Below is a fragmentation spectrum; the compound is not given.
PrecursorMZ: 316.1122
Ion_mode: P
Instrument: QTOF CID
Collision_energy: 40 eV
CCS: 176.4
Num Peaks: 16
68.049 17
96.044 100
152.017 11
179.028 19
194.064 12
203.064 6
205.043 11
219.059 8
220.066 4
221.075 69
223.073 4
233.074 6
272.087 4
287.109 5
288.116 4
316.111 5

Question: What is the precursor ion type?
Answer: [M+H]+
Question: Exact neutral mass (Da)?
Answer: 315.1041
Question: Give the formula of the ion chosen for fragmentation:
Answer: C16H18N3O2S+
Question: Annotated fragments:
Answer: 233.074 C12H13N2OS+, 221.075 C11H13N2OS+, 219.059 C11H11N2OS+, 205.043 C10H9N2OS+, 203.064 C11H11N2S+, 179.028 C8H7N2OS+, 96.044 C5H6NO+, 68.049 C4H6N+
Question: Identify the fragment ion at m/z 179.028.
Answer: C8H7N2OS+
Question: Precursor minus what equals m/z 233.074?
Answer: C4H5NO
Question: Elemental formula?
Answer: C16H17N3O2S
Question: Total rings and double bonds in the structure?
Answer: 10
Question: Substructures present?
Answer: thiophene, pyrimidine
Question: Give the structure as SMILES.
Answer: Cc1cc(Cn2cnc3sc4c(c3c2=O)CCC(C)C4)on1
